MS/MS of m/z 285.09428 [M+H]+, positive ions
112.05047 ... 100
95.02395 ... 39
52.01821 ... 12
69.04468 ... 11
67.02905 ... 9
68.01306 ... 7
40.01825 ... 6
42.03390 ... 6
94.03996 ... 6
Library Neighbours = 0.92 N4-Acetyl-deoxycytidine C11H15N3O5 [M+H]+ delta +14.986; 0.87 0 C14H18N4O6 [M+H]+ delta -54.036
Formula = C9H12N6O5
Rdbe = 7
Class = Organic oxygen compounds > Organooxygen compounds > Carbohydrates and carbohydrate conjugates
Smiles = [N-]=[N+]=NC1(CO)OC(n2ccc(N)nc2=O)C(O)C1O
Name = 4'-Azidocytidine
Instrument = Orbitrap ID-X, MSn scans merged into one pseudo-MS2
Collision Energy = NCE 15/20/40/60 merged
